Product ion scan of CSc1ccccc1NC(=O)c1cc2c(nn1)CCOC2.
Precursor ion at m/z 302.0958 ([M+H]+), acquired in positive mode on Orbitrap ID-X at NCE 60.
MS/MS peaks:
M/Z,Intensity
43.018,14
44.979,4
46.995,5
51.023,9
61.010,4
62.018,19
77.038,100
80.049,4
82.028,5
94.065,5
95.049,8
105.033,14
105.044,4
107.060,4
148.021,10
151.008,7
166.032,5
302.094,4
